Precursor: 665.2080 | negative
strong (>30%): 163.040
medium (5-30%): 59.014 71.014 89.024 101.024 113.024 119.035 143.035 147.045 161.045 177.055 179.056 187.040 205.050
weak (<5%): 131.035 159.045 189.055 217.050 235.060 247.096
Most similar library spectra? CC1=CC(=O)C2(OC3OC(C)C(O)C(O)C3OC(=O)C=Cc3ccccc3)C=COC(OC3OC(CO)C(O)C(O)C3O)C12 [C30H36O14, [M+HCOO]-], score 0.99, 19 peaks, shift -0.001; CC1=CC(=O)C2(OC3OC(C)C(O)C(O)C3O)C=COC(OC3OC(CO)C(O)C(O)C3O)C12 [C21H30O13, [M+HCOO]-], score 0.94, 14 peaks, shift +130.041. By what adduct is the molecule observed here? [M+HCOO]-. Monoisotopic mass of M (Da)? 620.2105. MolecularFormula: C30H36O14. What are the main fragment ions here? 179.056 C6H11O6-; 163.040 C9H7O3-; 119.035 C4H7O4-; 89.024 C3H5O3-; 59.014 C2H3O2-. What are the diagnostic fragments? 113.024 = hexuronic-acid or hexose ring fragment, 59.014 = acetate or sugar cross-ring ion. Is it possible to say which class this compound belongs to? Prenol lipids / Terpene glycosides. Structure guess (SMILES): CC1=CC(=O)C2(OC3OC(C)C(O)C(OC(=O)C=Cc4ccccc4)C3O)C=COC(OC3OC(CO)C(O)C(O)C3O)C12. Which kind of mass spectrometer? Orbitrap ID-X. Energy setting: NCE 20%.
